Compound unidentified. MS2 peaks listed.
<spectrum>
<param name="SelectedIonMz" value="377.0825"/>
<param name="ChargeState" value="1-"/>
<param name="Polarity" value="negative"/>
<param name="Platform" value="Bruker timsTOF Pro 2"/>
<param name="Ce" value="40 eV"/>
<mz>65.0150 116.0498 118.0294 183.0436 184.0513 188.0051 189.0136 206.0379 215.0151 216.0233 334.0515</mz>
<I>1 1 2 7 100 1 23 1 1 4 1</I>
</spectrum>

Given [M-H]-, one obtains M = 377.0825 + 1.0073 = 378.0898 Da.
How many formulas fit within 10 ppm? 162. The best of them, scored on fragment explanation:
C18H14N6O2S -0.3 ppm, 100%
C12H13F3N6O5 -0.5 ppm, 99%
C16H16FN4O4P +1.2 ppm, 100%
C13H17F2N4O5P -1.8 ppm, 100%
C13H15ClN10S +1.9 ppm, 100%
Peak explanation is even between C18H14N6O2S and C13H15ClN10S. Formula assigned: C18H14N6O2S (-0.3 ppm, RDBE 15).
Subformula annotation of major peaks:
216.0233 C10H6N3OS-, loss of C8H7N3O
189.0136 C9H5N2OS-, loss of C9H8N4O
Which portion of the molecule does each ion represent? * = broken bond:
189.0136 *c1nc(-c2cccc(OC)c2)ns1
Structure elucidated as c1(-c2cccc(OC)c2)nsc(NC(=O)c2ccccc2-n2ccnn2)n1; its formula is C18H14N6O2S.
